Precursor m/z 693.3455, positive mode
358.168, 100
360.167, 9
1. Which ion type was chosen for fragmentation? [2M+Na]+
2. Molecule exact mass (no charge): 335.1780
3. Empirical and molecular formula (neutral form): C16H25N5OS
4. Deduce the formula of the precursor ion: C32H50N10NaO2S2+
5. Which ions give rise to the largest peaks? 358.168 C16H25N5NaOS+
6. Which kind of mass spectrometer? Bruker timsTOF Pro 2
7. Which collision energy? stepped 20/40/60 eV
8. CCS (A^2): 248.3
